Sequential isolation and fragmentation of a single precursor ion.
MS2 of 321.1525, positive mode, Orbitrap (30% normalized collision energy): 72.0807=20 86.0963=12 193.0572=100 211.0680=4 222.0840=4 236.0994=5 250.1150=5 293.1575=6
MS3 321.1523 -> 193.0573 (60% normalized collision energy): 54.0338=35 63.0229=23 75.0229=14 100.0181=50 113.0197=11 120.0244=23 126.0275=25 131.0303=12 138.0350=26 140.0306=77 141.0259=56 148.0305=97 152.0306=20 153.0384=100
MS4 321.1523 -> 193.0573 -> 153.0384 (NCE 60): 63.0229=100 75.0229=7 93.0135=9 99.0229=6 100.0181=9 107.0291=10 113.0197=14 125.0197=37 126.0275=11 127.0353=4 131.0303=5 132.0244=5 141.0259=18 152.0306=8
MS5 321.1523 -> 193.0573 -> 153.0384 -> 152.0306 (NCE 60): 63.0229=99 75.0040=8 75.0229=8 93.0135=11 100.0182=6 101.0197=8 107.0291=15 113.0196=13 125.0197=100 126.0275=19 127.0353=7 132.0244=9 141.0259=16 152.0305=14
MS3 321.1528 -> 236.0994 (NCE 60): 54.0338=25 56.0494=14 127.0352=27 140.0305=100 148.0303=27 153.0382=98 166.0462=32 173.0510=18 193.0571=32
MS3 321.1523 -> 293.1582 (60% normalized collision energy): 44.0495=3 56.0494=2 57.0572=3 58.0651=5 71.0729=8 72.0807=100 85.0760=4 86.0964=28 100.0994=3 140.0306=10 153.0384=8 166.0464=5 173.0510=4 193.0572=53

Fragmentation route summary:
C16H19F2N4O+ -(C6H12N2O)-> C10H7F2N2+ -(C2H2N)-> C8H5F2N+ -(H)-> C8H4F2N+
C16H19F2N4O+ -(C4H7NO)-> C12H12F2N3+
C16H19F2N4O+ -(CO)-> C15H19F2N4+
ADDUCT: [M+H]+
FORMULA: C16H18F2N4O
SMILES: CC1CN(Cc2ccn(-c3c(F)cccc3F)n2)CC(=O)N1C
